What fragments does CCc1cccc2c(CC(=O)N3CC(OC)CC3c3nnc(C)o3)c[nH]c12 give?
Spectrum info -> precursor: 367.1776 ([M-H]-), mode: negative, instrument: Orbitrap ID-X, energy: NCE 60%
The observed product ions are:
41.9981	100	CNO-
58.0293	10	C2H4NO-
66.0344	16	C4H4N-
83.0246	6	C3H3N2O-
91.0296	20	C5H3N2-
93.0452	5	C5H5N2-
108.0561	10	C5H6N3-
138.0430	5	C6H6N2O2-
144.0812	8	C10H10N-
156.0815	7	C11H10N-
158.0970	14	C11H12N-
174.0918	14	C11H12NO-
181.0762	3	C12H9N2-
183.0682	26
184.0759	4	C12H10NO-
185.0837	3
241.1340	3	C15H17N2O-
249.1026	2	C16H13N2O-
276.1129	3
278.1284	3
